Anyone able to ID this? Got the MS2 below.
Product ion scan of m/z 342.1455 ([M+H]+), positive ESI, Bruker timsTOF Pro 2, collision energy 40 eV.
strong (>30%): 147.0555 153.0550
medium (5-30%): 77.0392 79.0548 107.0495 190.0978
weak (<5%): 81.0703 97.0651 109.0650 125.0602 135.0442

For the [M+H]+ case the neutral comes to 342.1455 - 1.0073 = 341.1382 Da.
Of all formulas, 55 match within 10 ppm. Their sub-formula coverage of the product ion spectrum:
C11H19N9O2S -0.1 ppm, 100%
C15H20FN3O5 -1.4 ppm, 100%
C18H19N3O4 +2.0 ppm, 100%
Tie-break: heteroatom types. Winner C18H19N3O4 (+2.0 ppm, RDBE 11); runner-up C11H19N9O2S needs more element kinds.
Working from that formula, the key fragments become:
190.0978 C10H12N3O+, loss of C8H8O3
153.0550 C8H9O3+, loss of C10H11N3O
147.0555 C8H7N2O+, loss of C10H13NO3
125.0602 C7H9O2+, loss of C11H11N3O2
109.0650 C7H9O+, loss of C11H11N3O3
107.0495 C7H7O+, loss of C11H13N3O3
79.0548 C6H7+, loss of C12H13N3O4
77.0392 C6H5+, loss of C12H15N3O4; phenyl
Assign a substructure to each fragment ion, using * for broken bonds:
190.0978 *N(C)Cc1nc2ccccc2c(=O)[nH]1
153.0550 *C(C)c1cc(C)c(C(=O)O)o1
147.0555 *c1nc2ccccc2c(=O)[nH]1
109.0650 *c1oc(C(*)C)cc1C
These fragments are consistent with 3-methyl-5-(1-{methyl[(4-oxo-3,4-dihydroquinazolin-2-yl)methyl]amino}ethyl)furan-2-carboxylic acid, C18H19N3O4 (Cc1cc(C(C)N(C)Cc2nc3ccccc3c(=O)[nH]2)oc1C(=O)O).
